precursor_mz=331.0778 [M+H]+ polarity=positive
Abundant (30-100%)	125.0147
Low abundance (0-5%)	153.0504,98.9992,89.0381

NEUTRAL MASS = 330.0706
FORMULA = C16H15ClN4S
DIAGNOSTIC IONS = 125.0147 = chlorobenzyl
SMILES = c1(CSc2nccnc2-n2nc(C)cc2C)ccc(Cl)cc1
INSTRUMENT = Orbitrap ID-X
COLLISION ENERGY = 60% (normalized)
